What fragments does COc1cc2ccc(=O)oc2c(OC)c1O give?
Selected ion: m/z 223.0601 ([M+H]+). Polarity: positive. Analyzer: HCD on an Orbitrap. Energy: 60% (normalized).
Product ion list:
strong (>30%): 162.0312 [C9H6O3+] 134.0362 [C8H6O2+] 133.0284 [C8H5O2+] 105.0335 78.0463
medium (5-30%): 207.0290 [C10H7O5+] 179.0342 [C9H7O4+] 161.0234 [C9H5O3+] 150.0313 [C8H6O3+] 135.0442 [C8H7O2+] 123.0440 106.0413
